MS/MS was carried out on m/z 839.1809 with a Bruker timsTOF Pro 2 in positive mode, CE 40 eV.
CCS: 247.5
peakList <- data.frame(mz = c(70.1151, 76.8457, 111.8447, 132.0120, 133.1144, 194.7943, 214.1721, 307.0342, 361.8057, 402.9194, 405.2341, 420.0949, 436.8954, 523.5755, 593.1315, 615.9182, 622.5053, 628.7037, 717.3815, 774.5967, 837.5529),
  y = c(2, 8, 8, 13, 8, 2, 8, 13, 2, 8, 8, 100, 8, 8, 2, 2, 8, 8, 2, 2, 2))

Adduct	[2M+H]+
Neutral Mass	419.0875
Formula	C15H16F3N5O4S
Name	1-ethyl-N-{2-oxo-1-[3-(trifluoromethoxy)phenyl]pyrrolidin-3-yl}-1H-1,2,3-triazole-5-sulfonamide
Smiles	CCn1nncc1S(=O)(=O)NC1CCN(c2cccc(OC(F)(F)F)c2)C1=O
